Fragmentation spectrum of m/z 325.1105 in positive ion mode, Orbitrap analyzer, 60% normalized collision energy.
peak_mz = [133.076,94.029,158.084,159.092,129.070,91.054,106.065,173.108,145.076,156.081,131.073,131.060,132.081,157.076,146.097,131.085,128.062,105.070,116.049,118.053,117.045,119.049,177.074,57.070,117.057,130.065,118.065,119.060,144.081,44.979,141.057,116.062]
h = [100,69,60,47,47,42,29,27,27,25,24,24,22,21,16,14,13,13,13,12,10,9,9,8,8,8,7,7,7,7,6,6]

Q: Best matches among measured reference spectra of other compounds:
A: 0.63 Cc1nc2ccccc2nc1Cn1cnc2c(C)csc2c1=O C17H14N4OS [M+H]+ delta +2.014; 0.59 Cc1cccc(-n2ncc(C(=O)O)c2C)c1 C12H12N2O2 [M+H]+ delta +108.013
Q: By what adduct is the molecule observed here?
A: [M+H]+
Q: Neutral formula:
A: C17H16N4OS
Q: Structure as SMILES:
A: CC(C)(C)c1ccc(-c2nn3c(-c4ccco4)nnc3s2)cc1
Q: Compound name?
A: 6-(4-tert-butylphenyl)-3-(2-furyl)[1,2,4]triazolo[3,4-b][1,3,4]thiadiazole
